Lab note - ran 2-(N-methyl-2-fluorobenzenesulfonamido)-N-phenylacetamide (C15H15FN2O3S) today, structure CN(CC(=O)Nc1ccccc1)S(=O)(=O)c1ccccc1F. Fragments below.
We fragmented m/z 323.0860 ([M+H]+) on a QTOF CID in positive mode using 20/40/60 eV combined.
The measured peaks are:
S, over 30% | 202.034 [C8H9FNO2S+] / 158.992 [C6H4FO2S+] / 95.029 [C6H4F+]
M, 5 to 30% | 123.036 / 75.023 [C6H3+]
W, up to 5% | 111.024 / 74.016
